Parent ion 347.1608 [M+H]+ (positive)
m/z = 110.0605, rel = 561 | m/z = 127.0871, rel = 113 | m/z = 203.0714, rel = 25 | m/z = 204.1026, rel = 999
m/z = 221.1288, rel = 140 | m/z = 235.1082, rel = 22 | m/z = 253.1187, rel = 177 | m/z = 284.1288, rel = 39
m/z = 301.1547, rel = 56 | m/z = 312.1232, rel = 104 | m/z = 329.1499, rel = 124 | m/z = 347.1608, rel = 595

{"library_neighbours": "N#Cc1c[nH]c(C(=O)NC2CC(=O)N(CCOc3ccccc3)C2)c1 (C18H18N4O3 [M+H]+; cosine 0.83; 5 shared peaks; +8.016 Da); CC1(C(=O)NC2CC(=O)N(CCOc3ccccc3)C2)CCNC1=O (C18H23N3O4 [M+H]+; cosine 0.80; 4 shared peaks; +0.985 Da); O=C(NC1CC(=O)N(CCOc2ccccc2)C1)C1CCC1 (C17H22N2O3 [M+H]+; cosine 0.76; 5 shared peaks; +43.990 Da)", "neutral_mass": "346.1529", "formula": "C18H22N2O5", "fragments": "253.1187 C12H17N2O4+; 204.1026 C12H14NO2+; 110.0605 C6H8NO+", "smiles": "O=C(O)C1CCC1C(=O)NC1CC(=O)N(CCOc2ccccc2)C1", "instrument": "Bruker timsTOF Pro 2", "collision_energy": "20 eV", "ccs": "184.5"}
